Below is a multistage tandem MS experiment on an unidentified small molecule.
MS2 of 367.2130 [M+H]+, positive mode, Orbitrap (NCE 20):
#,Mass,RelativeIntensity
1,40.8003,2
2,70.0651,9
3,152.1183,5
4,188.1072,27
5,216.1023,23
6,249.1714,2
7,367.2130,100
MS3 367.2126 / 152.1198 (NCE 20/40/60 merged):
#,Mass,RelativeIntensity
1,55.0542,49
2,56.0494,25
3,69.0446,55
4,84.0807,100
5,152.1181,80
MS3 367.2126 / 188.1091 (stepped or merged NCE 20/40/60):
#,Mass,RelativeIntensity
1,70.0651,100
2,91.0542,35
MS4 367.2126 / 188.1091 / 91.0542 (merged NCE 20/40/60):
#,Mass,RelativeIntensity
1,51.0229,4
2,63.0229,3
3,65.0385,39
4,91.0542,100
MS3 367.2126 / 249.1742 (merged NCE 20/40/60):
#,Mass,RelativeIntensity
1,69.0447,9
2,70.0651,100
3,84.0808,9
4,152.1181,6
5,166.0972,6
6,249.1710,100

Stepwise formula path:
C21H27N4O2+, minus C11H11N4O gives C10H16O+
Question: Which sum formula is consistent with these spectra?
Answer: C21H26N4O2
Question: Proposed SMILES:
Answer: O=C(C1CCCN1C(=O)Cc1ccccc1)N1CCC(n2ccnc2)CC1
